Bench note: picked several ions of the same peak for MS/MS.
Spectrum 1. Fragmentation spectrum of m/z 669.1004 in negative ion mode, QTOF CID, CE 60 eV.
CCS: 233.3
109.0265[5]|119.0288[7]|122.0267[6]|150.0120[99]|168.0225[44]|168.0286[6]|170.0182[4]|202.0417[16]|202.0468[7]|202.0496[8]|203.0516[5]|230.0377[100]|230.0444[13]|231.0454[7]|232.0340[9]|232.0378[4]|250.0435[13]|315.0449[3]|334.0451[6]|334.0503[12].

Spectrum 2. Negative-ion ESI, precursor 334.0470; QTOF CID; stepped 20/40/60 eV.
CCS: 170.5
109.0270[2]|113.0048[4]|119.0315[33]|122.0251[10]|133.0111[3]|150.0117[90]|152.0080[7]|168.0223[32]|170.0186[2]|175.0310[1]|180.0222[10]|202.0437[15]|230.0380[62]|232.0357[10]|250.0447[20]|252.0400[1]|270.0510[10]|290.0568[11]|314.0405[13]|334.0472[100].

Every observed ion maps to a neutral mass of 335.0538 from 669.1004 as [2M-H]-, 335.0543 from 334.0470 as [M-H]-.
{"formula": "C14H13ClF3NO3", "fragments": "from the [2M-H]- precursor, 250.0435 C13H10ClFNO-; 230.0377 C13H9ClNO-; 168.0286 C5H5F3NO2-; 168.0225 C8H7ClNO-; 150.0120 C8H5ClN-", "smiles": "Cc1cc(C(=O)N2CC(C(=O)O)C(C(F)(F)F)C2)ccc1Cl"}
